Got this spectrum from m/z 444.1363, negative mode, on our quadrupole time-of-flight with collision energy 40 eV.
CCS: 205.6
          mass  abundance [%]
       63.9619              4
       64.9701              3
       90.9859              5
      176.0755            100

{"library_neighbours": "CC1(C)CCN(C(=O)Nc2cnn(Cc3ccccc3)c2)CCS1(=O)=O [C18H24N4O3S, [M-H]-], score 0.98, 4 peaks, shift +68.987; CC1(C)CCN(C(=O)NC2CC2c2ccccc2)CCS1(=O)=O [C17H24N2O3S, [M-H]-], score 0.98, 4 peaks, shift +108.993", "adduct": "[M+HCOO]-", "formula": "C18H26ClN3O3S", "precursor_ion": "C19H27ClN3O5S-", "fragments": "176.0755 C7H14NO2S-; 90.9859 C2H3O2S-; 63.9619 O2S-", "smiles": "CC1(C)CCN(C(=O)NC2CCN(c3ccc(Cl)cc3)C2)CCS1(=O)=O", "name": "N-[1-(4-chlorophenyl)pyrrolidin-3-yl]-7,7-dimethyl-1,1-dioxo-1lambda6,4-thiazepane-4-carboxamide"}
